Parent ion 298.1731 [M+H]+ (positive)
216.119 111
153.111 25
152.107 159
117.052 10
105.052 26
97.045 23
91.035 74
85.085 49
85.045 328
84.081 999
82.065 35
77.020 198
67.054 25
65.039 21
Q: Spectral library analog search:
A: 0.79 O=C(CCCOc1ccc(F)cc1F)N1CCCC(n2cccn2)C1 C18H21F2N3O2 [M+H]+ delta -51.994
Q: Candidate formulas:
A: C15H21F2N3O (+1.9 ppm), C9H23N5O6 (+3.3 ppm), C8H24N7O3P (-6.7 ppm), C8H18F3N9 (+7.1 ppm); 17 CHNOPSFCl formulas within 10 ppm
Q: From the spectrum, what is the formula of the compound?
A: C15H21F2N3O
Q: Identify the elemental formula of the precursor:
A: C15H22F2N3O+
Q: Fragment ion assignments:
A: 216.119 C11H16F2NO+, 152.107 C9H14NO+, 91.035 C4H5F2+, 85.045 C5H6F+, 84.081 C5H10N+, 82.065 C5H8N+, 77.020 C3H3F2+
Q: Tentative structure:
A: Cc1nccn1CC1CCCN1C(=O)CC1CC(F)(F)C1
Q: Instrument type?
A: Bruker timsTOF Pro 2
Q: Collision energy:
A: 60 eV
Q: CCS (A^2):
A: 167.2
